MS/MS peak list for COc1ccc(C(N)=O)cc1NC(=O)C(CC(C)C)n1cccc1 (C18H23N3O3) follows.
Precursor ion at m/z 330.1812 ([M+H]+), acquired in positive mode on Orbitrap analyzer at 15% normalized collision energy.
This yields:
80.049:7[C5H6N+] 136.112:100[C9H14N+] 167.081:18[C8H11N2O2+] 221.129:2[C12H17N2O2+] 243.113:4[C14H15N2O2+] 257.092:3[C14H13N2O3+] 313.155:93[C18H21N2O3+] 330.181:18[C18H24N3O3+]
